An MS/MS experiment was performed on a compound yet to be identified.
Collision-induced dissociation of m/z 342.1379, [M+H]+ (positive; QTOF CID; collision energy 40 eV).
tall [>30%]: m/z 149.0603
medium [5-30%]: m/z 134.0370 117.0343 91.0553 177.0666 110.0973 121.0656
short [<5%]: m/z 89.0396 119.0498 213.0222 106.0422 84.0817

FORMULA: C16H23NO5S
SMILES: COC(=O)c1cc(S(=O)(=O)N2CCCCC2C(C)O)ccc1C
